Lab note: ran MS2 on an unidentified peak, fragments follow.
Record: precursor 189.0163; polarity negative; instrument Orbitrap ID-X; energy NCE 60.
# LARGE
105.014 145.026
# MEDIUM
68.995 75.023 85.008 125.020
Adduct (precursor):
[M-H]-
Give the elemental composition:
C8H5F3O2
Substructure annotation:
carboxylic acid, benzene ring, trifluoromethyl
Compound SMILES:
O=C(O)c1cccc(C(F)(F)F)c1
Compound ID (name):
3-(Trifluoromethyl)benzoic acid
